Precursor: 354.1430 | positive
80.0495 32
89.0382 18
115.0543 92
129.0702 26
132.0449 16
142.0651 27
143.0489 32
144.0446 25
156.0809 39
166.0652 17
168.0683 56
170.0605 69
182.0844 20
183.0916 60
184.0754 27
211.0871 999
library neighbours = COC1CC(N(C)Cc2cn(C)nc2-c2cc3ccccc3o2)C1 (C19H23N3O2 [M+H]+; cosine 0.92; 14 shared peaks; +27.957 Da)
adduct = [M+H]+
formula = C17H18F3N3O2
precursor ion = C17H19F3N3O2+
smiles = CN(Cc1cn(C)nc1-c1cc2ccccc2o1)CC(O)C(F)(F)F
instrument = Bruker timsTOF Pro 2
collision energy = stepped 20/40/60 eV
ccs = 174.8
